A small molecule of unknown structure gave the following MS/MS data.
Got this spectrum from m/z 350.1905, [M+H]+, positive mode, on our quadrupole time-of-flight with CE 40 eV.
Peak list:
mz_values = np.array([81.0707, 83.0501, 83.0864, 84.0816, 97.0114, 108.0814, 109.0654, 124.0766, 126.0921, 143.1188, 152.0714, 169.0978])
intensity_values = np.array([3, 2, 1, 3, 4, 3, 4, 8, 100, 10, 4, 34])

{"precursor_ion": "C18H28N3O2S+", "diagnostic_ions": "84.0816 = tetrahydropyridinium (piperidine type)", "formula": "C18H27N3O2S", "rdbe": "7", "groups": "amide; urea; piperidine; thiophene", "name": "3-(carbamoylmethyl)-N-{[1-(thiophen-2-yl)cyclopentyl]methyl}piperidine-1-carboxamide", "smiles": "C(C(N)=O)C1CCCN(C(=O)NCC2(c3cccs3)CCCC2)C1"}
